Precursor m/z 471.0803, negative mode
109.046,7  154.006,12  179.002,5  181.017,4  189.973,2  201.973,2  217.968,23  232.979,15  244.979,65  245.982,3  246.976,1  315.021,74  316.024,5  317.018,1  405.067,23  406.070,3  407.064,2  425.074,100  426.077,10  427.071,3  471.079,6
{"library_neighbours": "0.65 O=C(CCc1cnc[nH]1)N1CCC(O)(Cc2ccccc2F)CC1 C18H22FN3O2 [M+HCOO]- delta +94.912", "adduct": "[M+HCOO]-", "formula": "C19H20ClFN2O4S", "neutral_losses": "CH2O2 (formic acid from the adduct) to 425.074", "smiles": "c1(S(=O)(=O)N2CCC(O)(Cc3ccccc3F)CC2)cc(Cl)cc(C(N)=O)c1", "instrument": "Bruker timsTOF Pro 2", "collision_energy": "stepped 20/40/60 eV", "ccs": "201.5"}
